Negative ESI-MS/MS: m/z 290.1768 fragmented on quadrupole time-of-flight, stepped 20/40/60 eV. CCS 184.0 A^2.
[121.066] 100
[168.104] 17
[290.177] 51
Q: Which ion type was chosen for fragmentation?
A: [M-H]-
Q: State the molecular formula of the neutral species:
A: C17H25NO3
Q: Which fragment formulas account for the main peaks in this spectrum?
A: 168.104 C9H14NO2-, 121.066 C8H9O-
Q: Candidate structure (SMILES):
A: C1CC(Oc2c(C)cccc2C)CCN1CCCC(=O)O
